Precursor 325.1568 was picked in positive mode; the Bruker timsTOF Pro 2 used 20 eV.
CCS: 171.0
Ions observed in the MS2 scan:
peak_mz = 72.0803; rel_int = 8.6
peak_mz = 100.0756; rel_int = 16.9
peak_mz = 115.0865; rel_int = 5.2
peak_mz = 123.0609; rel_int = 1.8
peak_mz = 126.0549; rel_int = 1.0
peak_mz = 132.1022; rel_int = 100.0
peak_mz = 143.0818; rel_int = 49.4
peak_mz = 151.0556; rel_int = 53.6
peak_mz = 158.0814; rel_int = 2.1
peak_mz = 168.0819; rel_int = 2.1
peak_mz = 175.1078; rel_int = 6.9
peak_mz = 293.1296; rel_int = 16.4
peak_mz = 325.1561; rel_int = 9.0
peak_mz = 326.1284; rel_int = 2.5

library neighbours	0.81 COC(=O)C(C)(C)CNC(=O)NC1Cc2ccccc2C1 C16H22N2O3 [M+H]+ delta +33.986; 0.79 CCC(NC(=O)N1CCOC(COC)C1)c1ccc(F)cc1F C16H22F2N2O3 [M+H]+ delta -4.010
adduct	[M+H]+
neutral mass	324.1485
candidate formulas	C16H21FN2O4 (+3.0 ppm), C16H24N2O3S (-3.8 ppm), C9H24N8OS2 (-5.9 ppm); 43 CHNOPSFCl formulas within 10 ppm
formula	C16H21FN2O4
fragments	151.0556 C9H8FO+, 143.0818 C6H11N2O2+, 132.1022 C6H14NO2+
smiles	COC(=O)C(C)(C)CNC(=O)NC1CCOc2ccc(F)cc21
